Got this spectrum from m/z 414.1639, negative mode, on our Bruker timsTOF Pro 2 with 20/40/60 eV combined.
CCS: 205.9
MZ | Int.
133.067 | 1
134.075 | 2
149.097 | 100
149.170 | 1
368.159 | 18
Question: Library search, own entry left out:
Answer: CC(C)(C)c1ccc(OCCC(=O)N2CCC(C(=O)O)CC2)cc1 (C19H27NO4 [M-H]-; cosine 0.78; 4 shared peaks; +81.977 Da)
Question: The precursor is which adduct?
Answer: [M+HCOO]-
Question: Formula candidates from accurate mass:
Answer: C18H22F3N3O2 (-1.9 ppm), C11H19F4N9O (+2.2 ppm), C15H31NO5S2 (+3.6 ppm); 64 CHNOPSFCl formulas within 10 ppm
Question: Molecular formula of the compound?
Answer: C18H22F3N3O2
Question: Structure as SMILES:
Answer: c1cc(C(C)(C)C)ccc1OCCNC(=O)Cn1ccc(C(F)(F)F)n1
